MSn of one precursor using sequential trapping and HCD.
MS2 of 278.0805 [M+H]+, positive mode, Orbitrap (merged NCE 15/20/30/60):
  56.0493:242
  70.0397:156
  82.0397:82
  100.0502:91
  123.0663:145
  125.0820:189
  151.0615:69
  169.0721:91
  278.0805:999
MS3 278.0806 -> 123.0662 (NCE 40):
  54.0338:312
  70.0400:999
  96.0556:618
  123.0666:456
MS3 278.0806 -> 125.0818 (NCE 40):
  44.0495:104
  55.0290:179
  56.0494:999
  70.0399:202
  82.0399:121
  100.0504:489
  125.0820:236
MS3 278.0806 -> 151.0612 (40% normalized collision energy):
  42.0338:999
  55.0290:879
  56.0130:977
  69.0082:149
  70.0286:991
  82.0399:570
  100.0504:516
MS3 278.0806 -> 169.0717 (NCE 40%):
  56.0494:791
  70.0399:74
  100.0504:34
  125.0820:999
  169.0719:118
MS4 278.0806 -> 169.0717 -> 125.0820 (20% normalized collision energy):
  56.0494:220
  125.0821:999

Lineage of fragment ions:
C12H13ClN5O+ -(C7H6ClNO)-> C5H7N4+
C12H13ClN5O+ -(C7H4ClNO)-> C5H9N4+
C12H13ClN5O+ -(C6H6ClN)-> C6H7N4O+
Which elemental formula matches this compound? C12H12ClN5O. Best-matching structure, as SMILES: O=C(Nc1ccccc1Cl)N1CCn2cnnc2C1.
